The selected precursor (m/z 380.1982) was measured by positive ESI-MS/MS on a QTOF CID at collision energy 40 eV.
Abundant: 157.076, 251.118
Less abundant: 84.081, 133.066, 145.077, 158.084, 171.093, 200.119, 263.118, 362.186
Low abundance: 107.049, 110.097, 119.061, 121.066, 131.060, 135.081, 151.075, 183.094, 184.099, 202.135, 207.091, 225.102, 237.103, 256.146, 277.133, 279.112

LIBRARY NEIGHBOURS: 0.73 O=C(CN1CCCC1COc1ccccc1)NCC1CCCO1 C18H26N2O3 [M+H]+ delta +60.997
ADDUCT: [M+H]+
NEUTRAL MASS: 379.1896
CANDIDATE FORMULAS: C15H25N9OS (+1.7 ppm), C16H30ClF4NO2 (+2.1 ppm), C22H25N3O3 (+3.5 ppm), C22H28ClF2N (+8.1 ppm); 57 CHNOPSFCl formulas within 10 ppm
FORMULA: C22H25N3O3
SMILES: O=C(C(C)Oc1cccc(CO)c1)N1CCC(c2c[nH]c3ncccc23)CC1
NAME: 2-[3-(hydroxymethyl)phenoxy]-1-(4-{1H-pyrrolo[2,3-b]pyridin-3-yl}piperidin-1-yl)propan-1-one
